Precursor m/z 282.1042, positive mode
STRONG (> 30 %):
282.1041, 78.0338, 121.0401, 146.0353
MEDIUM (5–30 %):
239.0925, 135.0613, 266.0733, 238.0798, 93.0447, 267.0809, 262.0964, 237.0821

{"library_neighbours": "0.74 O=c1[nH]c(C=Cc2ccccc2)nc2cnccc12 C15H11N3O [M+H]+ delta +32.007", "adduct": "[M+H]+", "neutral_mass": "281.0964", "formula": "C16H12FN3O", "fragments": "267.0809 C15H10FN3O+; 266.0733 C15H9FN3O+; 262.0964 C16H12N3O+; 238.0798 C14H9FN3+; 146.0353 C7H4N3O+; 135.0613 C9H8F+", "smiles": "Cc1ccc(F)cc1C=Cc1nc2cnccc2c(=O)[nH]1", "instrument": "Bruker timsTOF Pro 2", "collision_energy": "40 eV", "ccs": "171.4"}
